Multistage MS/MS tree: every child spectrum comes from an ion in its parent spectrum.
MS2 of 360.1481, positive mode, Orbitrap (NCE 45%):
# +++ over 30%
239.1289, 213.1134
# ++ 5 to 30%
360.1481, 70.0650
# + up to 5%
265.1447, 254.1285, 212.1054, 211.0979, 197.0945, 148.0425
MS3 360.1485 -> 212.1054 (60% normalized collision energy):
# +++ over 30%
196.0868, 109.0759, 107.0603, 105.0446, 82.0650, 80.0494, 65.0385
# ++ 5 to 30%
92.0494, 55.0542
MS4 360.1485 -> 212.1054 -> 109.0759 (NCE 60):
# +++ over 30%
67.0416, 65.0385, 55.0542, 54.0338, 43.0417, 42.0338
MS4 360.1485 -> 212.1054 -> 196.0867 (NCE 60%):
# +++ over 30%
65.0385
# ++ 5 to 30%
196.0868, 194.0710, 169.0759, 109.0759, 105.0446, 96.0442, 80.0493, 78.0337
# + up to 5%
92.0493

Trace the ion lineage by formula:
C17H22N5O2S+ -(C5H10NO2S)-> C12H12N4+ -(H2N)-> C12H10N3+
{"adduct": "[M+H]+", "formula": "C17H21N5O2S", "smiles": "CS(=O)(=O)NC1CC(Nc2nc(-c3cccnc3)nc3c2CCC3)C1"}
